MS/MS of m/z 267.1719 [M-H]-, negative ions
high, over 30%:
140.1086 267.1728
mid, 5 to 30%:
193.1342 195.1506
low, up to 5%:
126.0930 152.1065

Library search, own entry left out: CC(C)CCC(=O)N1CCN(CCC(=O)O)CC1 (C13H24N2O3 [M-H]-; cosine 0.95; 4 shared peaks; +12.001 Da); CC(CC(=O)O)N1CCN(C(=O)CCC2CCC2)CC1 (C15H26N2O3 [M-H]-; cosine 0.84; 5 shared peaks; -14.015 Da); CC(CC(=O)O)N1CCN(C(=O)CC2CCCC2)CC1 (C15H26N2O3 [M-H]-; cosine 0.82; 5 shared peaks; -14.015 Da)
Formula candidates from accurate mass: C14H24N2O3 (+1.8 ppm), C11H25FN2O4 (-2.5 ppm), C12H26F2N2S (+2.6 ppm), C8H25N6O2P (+5.7 ppm), C14H27ClF2 (+8.4 ppm); 10 CHNOPSFCl formulas within 10 ppm
Top-ranked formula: C14H24N2O3
Moieties: carboxylic acid; amide; tertiary amine; piperazine
Best-matching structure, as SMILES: O=C(O)CCN1CCN(C(=O)C2CCCCC2)CC1
Assigned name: 3-(4-cyclohexanecarbonylpiperazin-1-yl)propanoic acid
Instrument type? Bruker timsTOF Pro 2
Energy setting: 20/40/60 eV combined
CCS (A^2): 178.9
